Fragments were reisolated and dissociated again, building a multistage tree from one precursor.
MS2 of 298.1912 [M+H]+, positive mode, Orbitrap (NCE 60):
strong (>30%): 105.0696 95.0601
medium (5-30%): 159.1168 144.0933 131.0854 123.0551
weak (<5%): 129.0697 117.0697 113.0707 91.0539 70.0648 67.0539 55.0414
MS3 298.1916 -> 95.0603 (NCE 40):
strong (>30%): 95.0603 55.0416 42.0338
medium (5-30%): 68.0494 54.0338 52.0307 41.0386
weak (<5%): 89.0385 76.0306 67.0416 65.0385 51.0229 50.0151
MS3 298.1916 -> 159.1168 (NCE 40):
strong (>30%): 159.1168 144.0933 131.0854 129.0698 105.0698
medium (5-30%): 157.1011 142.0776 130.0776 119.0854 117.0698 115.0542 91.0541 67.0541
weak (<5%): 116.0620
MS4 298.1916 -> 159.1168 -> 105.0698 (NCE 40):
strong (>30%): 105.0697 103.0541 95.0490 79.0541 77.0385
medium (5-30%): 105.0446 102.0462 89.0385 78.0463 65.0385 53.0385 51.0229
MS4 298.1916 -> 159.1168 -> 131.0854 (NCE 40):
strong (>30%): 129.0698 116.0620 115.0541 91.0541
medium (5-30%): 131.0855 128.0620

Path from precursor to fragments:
C18H24N3O+ -(C13H17NO)-> C5H7N2+
C18H24N3O+ -(C6H9N3O)-> C12H15+ -(C4H6)-> C8H9+
C18H24N3O+ -(C6H9N3O)-> C12H15+ -(C2H4)-> C10H11+
1. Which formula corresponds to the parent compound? C18H23N3O
2. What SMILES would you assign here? Cc1ccc(C2CCCCN2C(=O)Cc2ccn(C)n2)cc1
